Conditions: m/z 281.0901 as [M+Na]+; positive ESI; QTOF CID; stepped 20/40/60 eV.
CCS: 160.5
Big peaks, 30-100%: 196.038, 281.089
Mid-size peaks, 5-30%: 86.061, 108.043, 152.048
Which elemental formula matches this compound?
C14H14N2O3
Putative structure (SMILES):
NC(=O)CCCOC(=O)c1nccc2ccccc12
